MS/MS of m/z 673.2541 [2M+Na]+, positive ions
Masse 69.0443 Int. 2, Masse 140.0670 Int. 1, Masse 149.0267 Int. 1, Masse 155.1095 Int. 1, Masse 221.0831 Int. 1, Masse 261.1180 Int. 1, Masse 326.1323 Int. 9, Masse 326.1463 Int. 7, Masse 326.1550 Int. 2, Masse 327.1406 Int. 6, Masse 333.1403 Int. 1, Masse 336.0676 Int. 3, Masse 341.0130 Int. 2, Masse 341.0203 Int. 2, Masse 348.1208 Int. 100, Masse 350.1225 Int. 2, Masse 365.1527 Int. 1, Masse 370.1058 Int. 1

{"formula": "C19H19NO4", "smiles": "O=C(O)c1cccc(C(=O)N2CCOC(Cc3ccccc3)C2)c1", "instrument": "Bruker timsTOF Pro 2", "collision_energy": "stepped 20/40/60 eV", "ccs": "244.5"}
